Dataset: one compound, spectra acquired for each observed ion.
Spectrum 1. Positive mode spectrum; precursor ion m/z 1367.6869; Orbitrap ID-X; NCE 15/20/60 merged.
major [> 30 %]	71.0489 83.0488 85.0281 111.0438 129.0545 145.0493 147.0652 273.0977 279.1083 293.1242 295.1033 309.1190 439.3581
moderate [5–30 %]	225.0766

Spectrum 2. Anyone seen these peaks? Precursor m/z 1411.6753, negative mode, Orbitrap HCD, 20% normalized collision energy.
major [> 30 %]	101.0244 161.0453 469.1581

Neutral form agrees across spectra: 1366.6796 from 1367.6869 as [M+H]+; 1366.6771 from 1411.6753 as [M+HCOO]-.
Question: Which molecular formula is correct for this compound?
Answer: C65H106O30
Question: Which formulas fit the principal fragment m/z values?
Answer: from the [M+H]+ precursor, 309.1190 C12H21O9+, 293.1242 C12H21O8+, 279.1083 C11H19O8+, 273.0977 C12H17O7+, 129.0545 C6H9O3+
Question: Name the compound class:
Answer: Lipids and lipid-like molecules / Prenol lipids
Question: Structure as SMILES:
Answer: CC1OC(OC2C(CO)OC(OCC3OC(OC(=O)C45CCC(C)(C)CC4C4=CCC6C7(C)CCC(OC8OCC(O)C(O)C8OC8OC(CO)C(O)C(O)C8OC8OC(C)C(O)C(O)C8O)C(C)(C)C7CCC6(C)C4(C)CC5)C(O)C(O)C3O)C(O)C2O)C(O)C(O)C1O
Question: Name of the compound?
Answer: Raddeanoside R8
